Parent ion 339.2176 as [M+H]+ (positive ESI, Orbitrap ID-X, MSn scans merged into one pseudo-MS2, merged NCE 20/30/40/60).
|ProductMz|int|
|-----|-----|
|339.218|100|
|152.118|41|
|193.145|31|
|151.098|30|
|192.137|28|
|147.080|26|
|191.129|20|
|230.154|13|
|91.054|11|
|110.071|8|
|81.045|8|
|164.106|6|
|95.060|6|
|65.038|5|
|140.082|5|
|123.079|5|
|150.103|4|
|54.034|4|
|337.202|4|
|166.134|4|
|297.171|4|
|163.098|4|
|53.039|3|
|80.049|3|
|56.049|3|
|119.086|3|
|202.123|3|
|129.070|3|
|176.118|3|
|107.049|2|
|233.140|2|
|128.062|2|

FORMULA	C20H26N4O
SMILES	Cc1nc(N2CCCC2)nc(C)c1NC(=O)CCCc1ccccc1
